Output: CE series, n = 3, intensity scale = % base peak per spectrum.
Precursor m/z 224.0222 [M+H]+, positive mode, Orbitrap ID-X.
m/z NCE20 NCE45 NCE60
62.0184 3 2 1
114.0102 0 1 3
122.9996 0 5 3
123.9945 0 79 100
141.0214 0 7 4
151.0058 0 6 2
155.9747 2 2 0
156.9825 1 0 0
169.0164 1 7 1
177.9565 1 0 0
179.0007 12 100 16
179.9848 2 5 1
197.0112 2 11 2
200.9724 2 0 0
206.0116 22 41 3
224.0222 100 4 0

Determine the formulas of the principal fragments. 206.0116 C9H5ClN3O+. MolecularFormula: C9H6ClN3O2. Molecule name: 5-CHLORO-2-(1H-1,2,4-TRIAZOL-1-YL)BENZOIC ACID. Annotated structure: O=C(O)c1cc(Cl)ccc1-n1cncn1.
